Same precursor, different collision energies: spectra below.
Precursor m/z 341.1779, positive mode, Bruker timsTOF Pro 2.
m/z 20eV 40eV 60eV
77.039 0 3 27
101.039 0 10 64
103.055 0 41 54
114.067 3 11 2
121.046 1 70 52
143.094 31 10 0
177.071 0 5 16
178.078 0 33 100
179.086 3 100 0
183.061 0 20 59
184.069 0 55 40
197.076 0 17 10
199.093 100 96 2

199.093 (C14H12F+) rules the low-energy spectrum, and 178.078 (C9H9FN3+) rules the high-energy one.
adduct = [M+H]+
fragments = 199.093 C14H12F+, 197.076 C14H10F+, 178.078 C9H9FN3+, 143.094 C5H11N4O+, 121.046 C8H6F+, 114.067 C4H8N3O+, 77.039 C6H5+
formula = C19H21FN4O
smiles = N(C)(C)c1noc(CNC(Cc2ccccc2)c2ccccc2F)n1
name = 5-({[1-(2-fluorophenyl)-2-phenylethyl]amino}methyl)-N,N-dimethyl-1,2,4-oxadiazol-3-amine
